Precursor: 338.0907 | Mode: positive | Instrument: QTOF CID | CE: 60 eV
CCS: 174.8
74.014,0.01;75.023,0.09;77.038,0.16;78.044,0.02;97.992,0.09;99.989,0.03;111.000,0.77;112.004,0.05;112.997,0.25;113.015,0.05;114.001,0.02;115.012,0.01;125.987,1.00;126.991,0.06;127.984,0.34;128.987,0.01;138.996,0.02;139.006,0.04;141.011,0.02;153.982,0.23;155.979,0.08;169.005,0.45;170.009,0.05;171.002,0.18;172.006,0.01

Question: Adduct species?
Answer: [M+H]+
Question: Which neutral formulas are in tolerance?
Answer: C15H16ClN3O4 (+1.5 ppm), C16H14F3N3S (-7.8 ppm), C10H22ClF2N3OS2 (-7.9 ppm), C18H12FN3O3 (-8.4 ppm), C10H12N9O3P (+9.9 ppm); 84 CHNOPSFCl formulas within 10 ppm
Question: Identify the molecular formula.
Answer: C15H16ClN3O4
Question: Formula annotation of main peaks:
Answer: 169.005 C8H6ClO2+; 111.000 C6H4Cl+; 97.992 C5H3Cl+; 77.038 C6H5+; 75.023 C6H3+
Question: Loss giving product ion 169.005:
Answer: C7H11N3O2
Question: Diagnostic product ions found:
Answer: 77.038 = phenyl
Question: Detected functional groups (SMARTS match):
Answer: amide, alcohol, methoxy, benzene ring, pyrrolidine, aryl chloride
Question: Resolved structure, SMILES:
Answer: COc1ccc(Cl)cc1C(=O)N1CC(O)CC1c1nc(C)no1
